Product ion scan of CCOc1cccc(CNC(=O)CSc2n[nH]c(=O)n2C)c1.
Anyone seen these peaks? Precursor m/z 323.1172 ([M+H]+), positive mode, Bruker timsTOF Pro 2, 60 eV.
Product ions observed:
65.039 / 0.04;
71.024 / 0.08;
74.006 / 0.27;
77.039 / 0.71;
79.055 / 0.33;
91.055 / 0.34;
100.051 / 0.03;
105.071 / 0.03;
107.050 / 1.00;
135.082 / 0.20;
144.024 / 0.12;
172.017 / 0.02
